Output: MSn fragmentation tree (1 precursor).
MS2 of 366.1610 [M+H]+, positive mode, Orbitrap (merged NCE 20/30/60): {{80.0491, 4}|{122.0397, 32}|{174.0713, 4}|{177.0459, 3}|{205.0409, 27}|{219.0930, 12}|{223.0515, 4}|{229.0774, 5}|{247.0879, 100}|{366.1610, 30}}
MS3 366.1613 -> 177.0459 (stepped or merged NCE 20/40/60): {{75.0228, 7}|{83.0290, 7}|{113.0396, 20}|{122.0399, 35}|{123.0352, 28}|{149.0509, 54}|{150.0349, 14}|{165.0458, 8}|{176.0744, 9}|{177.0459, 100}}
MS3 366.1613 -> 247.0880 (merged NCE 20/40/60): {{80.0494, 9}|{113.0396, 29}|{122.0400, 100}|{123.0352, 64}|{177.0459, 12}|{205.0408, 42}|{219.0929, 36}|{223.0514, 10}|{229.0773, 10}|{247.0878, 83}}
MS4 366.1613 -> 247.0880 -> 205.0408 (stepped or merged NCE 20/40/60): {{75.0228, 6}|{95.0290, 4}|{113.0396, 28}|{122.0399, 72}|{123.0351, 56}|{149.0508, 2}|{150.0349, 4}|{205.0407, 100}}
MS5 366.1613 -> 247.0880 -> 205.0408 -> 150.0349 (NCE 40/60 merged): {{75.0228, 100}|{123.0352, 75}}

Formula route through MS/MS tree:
C21H21FN3O2+ -(C12H15NO)-> C9H6FN2O+
C21H21FN3O2+ -(C8H9N)-> C13H12FN2O2+ -(C3H6)-> C10H6FN2O2+ -(C2HNO)-> C8H5FNO+
- Write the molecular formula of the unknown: C21H20FN3O2
- Molecular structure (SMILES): CCCOc1cn(-c2ccc(F)cc2)nc1C(=O)N1CCc2ccccc21
